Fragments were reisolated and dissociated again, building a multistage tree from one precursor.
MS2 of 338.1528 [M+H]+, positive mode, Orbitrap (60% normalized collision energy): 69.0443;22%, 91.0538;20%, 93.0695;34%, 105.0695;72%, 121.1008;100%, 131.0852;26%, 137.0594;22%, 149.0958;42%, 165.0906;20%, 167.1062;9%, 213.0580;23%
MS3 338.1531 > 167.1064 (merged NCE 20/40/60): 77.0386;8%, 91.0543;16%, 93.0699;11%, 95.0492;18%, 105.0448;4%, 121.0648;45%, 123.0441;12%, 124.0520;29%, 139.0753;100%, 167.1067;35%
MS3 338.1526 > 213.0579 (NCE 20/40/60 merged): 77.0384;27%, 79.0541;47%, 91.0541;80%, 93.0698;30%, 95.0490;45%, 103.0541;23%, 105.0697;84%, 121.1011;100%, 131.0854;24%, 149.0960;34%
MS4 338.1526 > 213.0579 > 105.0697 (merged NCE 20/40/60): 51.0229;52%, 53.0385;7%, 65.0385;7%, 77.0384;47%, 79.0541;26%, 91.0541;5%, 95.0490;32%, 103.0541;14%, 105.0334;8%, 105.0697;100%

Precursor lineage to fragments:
C16H24N3O3S+ -(C6H11N3)-> C10H13O3S+ -(C2H4O3S)-> C8H9+
1. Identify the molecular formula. C16H23N3O3S
2. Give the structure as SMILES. CCOc1ccc(S(=O)(=O)NCCCn2ccnc2)c(C)c1C
